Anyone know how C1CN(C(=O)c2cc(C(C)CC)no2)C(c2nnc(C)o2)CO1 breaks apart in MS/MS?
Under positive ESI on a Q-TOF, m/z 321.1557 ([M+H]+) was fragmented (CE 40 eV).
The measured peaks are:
# mz, intensity, ion
152.071, 100, C8H10NO2+
153.067, 69, C7H9N2O2+
86.061, 48, C4H8NO+
237.124, 46, C12H17N2O3+
181.061, 28, C8H9N2O3+
125.035, 27, C5H5N2O2+
124.076, 18, C7H10NO+
68.014, 16, C3H2NO+
85.040, 11, C3H5N2O+
125.072, 10, C6H9N2O+
84.045, 9, C4H6NO+
97.076, 7, C5H9N2+
137.035, 7, C6H5N2O2+
163.051, 6, C8H7N2O2+
112.039, 6, C5H6NO2+
108.045, 6, C6H6NO+
Collision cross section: 179.6
